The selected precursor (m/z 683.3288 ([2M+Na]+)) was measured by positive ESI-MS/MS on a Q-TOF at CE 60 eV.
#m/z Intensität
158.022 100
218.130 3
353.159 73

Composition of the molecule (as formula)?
C17H22N4O3
Major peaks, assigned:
353.159 C17H22N4NaO3+, 158.022 C7H5NNaO2+
Annotated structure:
o1nc(C2CCCN(C(=O)c3ccc(C)[nH]c3=O)C2)nc1C(C)C
